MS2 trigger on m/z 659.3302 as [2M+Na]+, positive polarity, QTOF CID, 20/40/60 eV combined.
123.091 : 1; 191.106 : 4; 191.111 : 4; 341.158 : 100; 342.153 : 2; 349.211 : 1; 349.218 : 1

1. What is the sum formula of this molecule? C16H22N4O3
2. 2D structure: c1cc(OCC)ncc1C(=O)N1CCC(N2CCNC2=O)CC1
